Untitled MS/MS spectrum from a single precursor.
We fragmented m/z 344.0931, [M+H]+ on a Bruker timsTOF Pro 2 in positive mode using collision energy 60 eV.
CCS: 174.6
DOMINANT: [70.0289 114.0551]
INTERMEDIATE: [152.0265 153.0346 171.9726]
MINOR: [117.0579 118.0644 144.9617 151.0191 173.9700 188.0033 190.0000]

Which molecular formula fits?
C15H19Cl2N3O2
Canonical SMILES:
O=C(N1CCOCC1)N1CCN(c2cccc(Cl)c2Cl)CC1
